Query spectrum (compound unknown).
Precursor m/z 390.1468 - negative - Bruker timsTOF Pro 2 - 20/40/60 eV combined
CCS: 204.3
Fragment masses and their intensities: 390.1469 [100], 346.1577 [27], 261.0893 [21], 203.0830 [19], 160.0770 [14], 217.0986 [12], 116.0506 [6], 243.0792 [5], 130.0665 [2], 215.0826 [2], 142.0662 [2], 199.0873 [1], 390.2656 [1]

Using [M-H]-, the arithmetic 390.1468 + 1.0073 gives 391.1541 Da for M.
Searched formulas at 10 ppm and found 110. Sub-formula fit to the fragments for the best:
C19H22FN3O5 -0.7 ppm, 100%
C20H26NO5P -2.0 ppm, 100%
C22H21N3O4 +2.2 ppm, 100%
C21H26ClNO4 -2.5 ppm, 100%
Parsimony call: C22H21N3O4 (+2.2 ppm, RDBE 14) beats C19H22FN3O5, which covers the fragments equally but needs more heteroatom kinds.
Here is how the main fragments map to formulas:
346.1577 C21H20N3O2-, loss of carbon dioxide (CO2)
261.0893 C13H13N2O4-, loss of C9H7N
243.0792 C13H11N2O3-, loss of C9H9NO
217.0986 C12H13N2O2-, loss of C10H7NO2
203.0830 C11H11N2O2-, loss of C11H9NO2
160.0770 C10H10NO-, loss of C12H10N2O3
116.0506 C8H6N-, loss of C14H14N2O4
Fragment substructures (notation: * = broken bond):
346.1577 *C(Cc1c[nH]c2ccccc12)NC(=O)c1ccc(N2CCCC2=O)cc1
261.0893 *C(NC(=O)c1ccc(N2CCCC2=O)cc1)C(=O)O
243.0792 *C(=O)C(*)NC(=O)c1ccc(N2CCCC2=O)cc1
217.0986 *C(*)NC(=O)c1ccc(N2CCCC2=O)cc1
The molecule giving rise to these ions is O=C(NC(Cc1c[nH]c2ccccc12)C(=O)O)c1ccc(N2CCCC2=O)cc1 (C22H21N3O4).
Without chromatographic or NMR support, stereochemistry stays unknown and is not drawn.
